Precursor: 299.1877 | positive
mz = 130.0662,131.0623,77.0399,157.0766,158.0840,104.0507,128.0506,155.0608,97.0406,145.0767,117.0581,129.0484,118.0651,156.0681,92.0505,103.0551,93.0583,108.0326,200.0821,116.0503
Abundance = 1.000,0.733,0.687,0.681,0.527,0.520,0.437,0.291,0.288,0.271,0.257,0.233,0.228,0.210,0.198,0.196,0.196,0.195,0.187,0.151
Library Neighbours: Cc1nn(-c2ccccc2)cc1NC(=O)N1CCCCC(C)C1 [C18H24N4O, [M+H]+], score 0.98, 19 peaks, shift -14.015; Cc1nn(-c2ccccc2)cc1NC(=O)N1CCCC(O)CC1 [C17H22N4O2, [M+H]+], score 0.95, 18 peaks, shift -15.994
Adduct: [M+H]+
Candidate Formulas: C15H27N2O2P (-2.0 ppm), C9H24ClFN8 (+2.6 ppm), C17H22N4O (+3.6 ppm), C13H28ClFN2O2 (-6.4 ppm), C12H22F4N4 (+7.9 ppm); 16 CHNOPSFCl formulas within 10 ppm
Formula: C17H22N4O
Fragments: 158.0840 C10H10N2+, 157.0766 C10H9N2+, 155.0608 C10H7N2+, 128.0506 C9H6N+, 77.0399 C6H5+
Diagnostic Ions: 77.0399 = phenyl
Groups: urea; benzene ring; pyrrolidine; pyrazole
Smiles: Cc1nn(-c2ccccc2)cc1NC(=O)N1CCC(C)(C)C1
Instrument: Bruker timsTOF Pro 2
Collision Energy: 60 eV
Ccs: 182.1
